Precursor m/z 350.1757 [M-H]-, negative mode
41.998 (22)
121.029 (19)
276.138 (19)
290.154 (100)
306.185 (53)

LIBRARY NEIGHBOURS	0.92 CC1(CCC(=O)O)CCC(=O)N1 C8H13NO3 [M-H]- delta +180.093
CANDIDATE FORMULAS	C14H29N3O5S (+0.5 ppm), C22H25NO3 (-1.3 ppm), C16H26N5O2P (+1.6 ppm), C14H27ClFN5O2 (-2.1 ppm), C12H26ClF4N5 (+4.8 ppm); 22 CHNOPSFCl formulas within 5 ppm
FORMULA	C22H25NO3
PRECURSOR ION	C22H24NO3-
NEUTRAL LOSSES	CO2 (carbon dioxide) to 306.185
CLASS	Benzenoids / Tetralins
SMILES	CC1(C)CCC(C)(C)c2cc(NC(=O)c3ccc(C(=O)O)cc3)ccc21
NAME	Tamibarotene
INSTRUMENT	Orbitrap ID-X
COLLISION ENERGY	NCE 60%
